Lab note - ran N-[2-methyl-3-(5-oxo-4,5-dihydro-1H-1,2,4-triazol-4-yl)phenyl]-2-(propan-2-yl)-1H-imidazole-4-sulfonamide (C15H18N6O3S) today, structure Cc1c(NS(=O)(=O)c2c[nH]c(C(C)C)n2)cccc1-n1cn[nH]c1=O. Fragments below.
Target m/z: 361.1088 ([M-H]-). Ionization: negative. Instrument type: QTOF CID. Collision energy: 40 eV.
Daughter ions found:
> 30 %: 108.0687 109.0764 124.0639 145.0644 | 5–30 %: 109.0398 131.0609 132.0567 172.0311 188.0707 254.1406 | ≤ 5 %: 144.0567 160.0524
Ion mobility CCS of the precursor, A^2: 193.5
